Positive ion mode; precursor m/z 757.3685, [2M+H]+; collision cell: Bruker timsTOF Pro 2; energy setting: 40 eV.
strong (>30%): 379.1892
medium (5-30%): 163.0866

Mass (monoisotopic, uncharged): 378.1804. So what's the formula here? C20H22N6O2. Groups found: amide; pyridine; pyrrolidine. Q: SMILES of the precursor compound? O=C(c1ccc2nncn2c1)N1CCC(Oc2cccnc2N2CCCC2)C1.
